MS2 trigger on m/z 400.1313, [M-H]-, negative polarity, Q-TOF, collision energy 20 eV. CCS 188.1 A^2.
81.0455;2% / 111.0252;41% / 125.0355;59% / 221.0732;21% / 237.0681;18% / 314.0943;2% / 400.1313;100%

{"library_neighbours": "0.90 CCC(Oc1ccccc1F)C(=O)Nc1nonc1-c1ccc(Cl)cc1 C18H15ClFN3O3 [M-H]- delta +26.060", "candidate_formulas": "C20H20FN3O5 (-0.3 ppm), C16H16FN9O3 (+6.4 ppm), C20H29ClFNS2 (-7.0 ppm); 141 CHNOPSFCl formulas within 10 ppm", "formula": "C20H20FN3O5", "fragments": "111.0252 C6H4FO-", "smiles": "CCC(Oc1ccc(F)cc1)C(=O)Nc1nonc1-c1ccc(OC)c(OC)c1"}
